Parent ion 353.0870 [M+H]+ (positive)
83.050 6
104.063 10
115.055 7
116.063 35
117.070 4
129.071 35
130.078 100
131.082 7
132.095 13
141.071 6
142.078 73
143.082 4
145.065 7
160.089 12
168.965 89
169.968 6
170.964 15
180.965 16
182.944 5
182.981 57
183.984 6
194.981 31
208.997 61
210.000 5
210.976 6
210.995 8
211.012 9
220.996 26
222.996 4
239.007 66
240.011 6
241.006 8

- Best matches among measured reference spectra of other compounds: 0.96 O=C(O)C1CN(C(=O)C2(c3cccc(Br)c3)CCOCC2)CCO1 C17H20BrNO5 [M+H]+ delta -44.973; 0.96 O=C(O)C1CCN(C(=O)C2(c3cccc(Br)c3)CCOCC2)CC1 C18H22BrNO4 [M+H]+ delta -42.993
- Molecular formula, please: C16H21BrN2O2
- Which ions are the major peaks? 168.965 C7H6Br+, 142.078 C11H10+, 130.078 C10H10+
- Give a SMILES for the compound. NC1CCN(C(=O)C2(c3cccc(Br)c3)CCOCC2)C1
- Which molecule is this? (3R)-1-[4-(3-bromophenyl)oxane-4-carbonyl]pyrrolidin-3-amine
- Which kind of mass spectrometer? Bruker timsTOF Pro 2
- Energy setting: 40 eV
- Collision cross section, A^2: 168.5
